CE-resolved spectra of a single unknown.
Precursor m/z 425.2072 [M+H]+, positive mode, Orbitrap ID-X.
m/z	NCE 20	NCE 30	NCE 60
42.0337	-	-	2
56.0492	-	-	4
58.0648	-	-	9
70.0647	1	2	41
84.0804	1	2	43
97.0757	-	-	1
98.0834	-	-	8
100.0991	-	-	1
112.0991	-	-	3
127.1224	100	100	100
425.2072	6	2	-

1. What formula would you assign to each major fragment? 127.1224 C7H15N2+; 84.0804 C5H10N+; 70.0647 C4H8N+
2. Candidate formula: C24H28N2O5
3. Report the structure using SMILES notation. C1CN(C)CCN1CCOc1ccc2c(=O)c(-c3ccc(OC)c(OC)c3)coc2c1
